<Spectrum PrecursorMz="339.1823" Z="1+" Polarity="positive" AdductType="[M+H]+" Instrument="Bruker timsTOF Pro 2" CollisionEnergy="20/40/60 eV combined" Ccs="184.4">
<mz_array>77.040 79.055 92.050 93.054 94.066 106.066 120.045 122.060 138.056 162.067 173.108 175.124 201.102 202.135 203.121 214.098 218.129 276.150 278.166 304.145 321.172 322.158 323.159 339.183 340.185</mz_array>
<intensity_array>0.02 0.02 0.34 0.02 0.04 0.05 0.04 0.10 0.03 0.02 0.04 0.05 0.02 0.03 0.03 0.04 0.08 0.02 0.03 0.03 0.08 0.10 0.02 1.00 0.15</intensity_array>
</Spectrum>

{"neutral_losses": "H3N (ammonia) to 322.158", "formula": "C19H22N4O2", "groups": "amide, aniline nitrogen, benzene ring, pyridine, piperidine", "name": "N-[5-carbamoyl-2-(piperidin-1-yl)phenyl]-6-methylpyridine-2-carboxamide", "smiles": "c1ccc(C(=O)Nc2cc(C(N)=O)ccc2N2CCCCC2)nc1C"}
